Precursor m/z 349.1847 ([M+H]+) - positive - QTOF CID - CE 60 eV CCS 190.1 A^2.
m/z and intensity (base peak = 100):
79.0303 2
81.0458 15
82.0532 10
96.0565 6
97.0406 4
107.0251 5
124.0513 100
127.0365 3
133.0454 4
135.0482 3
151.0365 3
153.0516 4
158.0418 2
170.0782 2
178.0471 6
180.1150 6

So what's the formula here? C18H22F2N4O
Give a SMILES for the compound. CCCCn1ncc(NC(=O)N2CCc3c(F)ccc(F)c3C2)c1C
